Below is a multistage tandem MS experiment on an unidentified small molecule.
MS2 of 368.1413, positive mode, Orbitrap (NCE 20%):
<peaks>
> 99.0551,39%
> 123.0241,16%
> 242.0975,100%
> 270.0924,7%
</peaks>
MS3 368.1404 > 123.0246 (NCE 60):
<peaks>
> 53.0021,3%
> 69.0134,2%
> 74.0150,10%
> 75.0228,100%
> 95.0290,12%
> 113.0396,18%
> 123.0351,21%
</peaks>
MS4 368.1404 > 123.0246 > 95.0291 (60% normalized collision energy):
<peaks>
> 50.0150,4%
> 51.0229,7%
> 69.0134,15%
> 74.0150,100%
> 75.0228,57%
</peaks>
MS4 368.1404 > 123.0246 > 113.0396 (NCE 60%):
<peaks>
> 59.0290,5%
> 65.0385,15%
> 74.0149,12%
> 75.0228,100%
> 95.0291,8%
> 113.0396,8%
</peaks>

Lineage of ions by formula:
C20H19FN3O3+ -(C13H15N3O2)-> C7H4FO+ -(CO)-> C6H4F+
{"adduct": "[M+H]+", "formula": "C20H18FN3O3", "smiles": "c1c(NC(=O)C(Cc2ccccc2)NC(=O)c2cccc(F)c2)noc1C"}
